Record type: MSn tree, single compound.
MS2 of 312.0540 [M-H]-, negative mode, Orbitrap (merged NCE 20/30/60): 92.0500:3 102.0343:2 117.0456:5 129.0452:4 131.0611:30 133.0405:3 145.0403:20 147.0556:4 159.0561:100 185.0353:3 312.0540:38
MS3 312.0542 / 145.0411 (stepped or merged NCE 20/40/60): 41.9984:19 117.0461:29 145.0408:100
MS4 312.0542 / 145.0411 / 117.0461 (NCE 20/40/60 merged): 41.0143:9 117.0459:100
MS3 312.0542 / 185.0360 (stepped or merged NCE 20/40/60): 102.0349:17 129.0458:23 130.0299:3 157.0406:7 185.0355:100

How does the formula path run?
C16H11ClN3O2-, minus C8H6ClNO gives C8H5N2O-, minus CO gives C7H5N2-
C16H11ClN3O2-, minus C6H6ClN gives C10H5N2O2-
Question: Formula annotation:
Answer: C16H12ClN3O2
Question: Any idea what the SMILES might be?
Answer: O=C(Cn1c(=O)cnc2ccccc21)Nc1ccc(Cl)cc1
Question: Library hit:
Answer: N-(4-chlorophenyl)-2-(2-oxo-1(2H)-quinoxalinyl)acetamide
